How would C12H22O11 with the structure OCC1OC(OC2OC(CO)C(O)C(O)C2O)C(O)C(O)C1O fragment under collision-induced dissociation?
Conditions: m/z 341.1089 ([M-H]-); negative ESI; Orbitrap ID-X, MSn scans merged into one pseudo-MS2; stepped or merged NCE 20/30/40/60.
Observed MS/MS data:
341.1072	501
179.0556	504
119.0344	322
113.0241	184
101.0240	304
89.0240	704
71.0134	295
59.0134	999
55.0187	311
